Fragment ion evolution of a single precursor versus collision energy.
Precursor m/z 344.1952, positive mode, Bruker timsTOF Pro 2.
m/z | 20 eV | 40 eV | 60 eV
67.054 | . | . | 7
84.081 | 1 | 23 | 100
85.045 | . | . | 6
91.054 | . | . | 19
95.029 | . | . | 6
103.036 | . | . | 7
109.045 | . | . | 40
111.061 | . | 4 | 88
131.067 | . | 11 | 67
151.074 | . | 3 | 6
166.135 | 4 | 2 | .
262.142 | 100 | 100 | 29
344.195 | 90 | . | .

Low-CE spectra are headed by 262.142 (C13H19F3NO+); high-CE spectra are headed by 84.081 (C5H10N+).
Which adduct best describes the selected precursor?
[M+H]+
Provide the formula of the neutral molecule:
C17H24F3N3O
Q: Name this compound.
4-methyl-1-({1-[2-(trifluoromethyl)cyclohexanecarbonyl]pyrrolidin-2-yl}methyl)-1H-pyrazole
Best-matching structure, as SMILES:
Cc1cnn(CC2CCCN2C(=O)C2CCCCC2C(F)(F)F)c1
